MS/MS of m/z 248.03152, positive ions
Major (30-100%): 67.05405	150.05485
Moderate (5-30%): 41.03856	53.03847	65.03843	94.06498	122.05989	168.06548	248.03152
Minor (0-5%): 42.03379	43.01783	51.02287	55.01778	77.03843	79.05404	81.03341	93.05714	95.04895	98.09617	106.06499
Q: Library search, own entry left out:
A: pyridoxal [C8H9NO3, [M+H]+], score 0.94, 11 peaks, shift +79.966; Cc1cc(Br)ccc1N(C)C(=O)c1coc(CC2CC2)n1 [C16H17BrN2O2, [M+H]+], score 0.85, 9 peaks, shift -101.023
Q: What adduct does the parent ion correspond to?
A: [M+H]+
Q: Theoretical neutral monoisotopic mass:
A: 247.0246
Q: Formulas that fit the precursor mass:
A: C8H10NO6P (-1.3 ppm), C8H10FN3OS2 (-2.8 ppm), C8H2FN7O2 (-4.7 ppm); 13 CHNOPSFCl formulas within 5 ppm
Q: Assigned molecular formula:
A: C8H10NO6P
Q: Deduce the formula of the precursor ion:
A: C8H11NO6P+
Q: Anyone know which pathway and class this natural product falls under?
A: Alkaloids / Nicotinic acid alkaloids / Pyridine alkaloids
Q: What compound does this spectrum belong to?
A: pyridoxal phosphate
Q: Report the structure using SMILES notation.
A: Cc1ncc(COP(=O)(O)O)c(C=O)c1O
Q: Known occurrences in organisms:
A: Homo sapiens, Escherichia coli
Q: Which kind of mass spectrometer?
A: Orbitrap ID-X, MSn scans merged into one pseudo-MS2
Q: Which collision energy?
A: NCE 20/30/40/60 merged
